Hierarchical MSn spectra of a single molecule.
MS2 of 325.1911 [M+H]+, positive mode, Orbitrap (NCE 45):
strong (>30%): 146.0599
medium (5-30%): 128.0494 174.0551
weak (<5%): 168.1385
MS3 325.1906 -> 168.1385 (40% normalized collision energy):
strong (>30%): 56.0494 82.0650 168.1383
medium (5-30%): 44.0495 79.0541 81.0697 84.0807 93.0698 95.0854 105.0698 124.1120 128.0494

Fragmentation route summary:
C20H25N2O2+ -(C10H7NO)-> C10H18NO+
FORMULA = C20H24N2O2
SMILES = O=C(c1nccc2ccccc12)N1CCC(C2CCOCC2)CC1
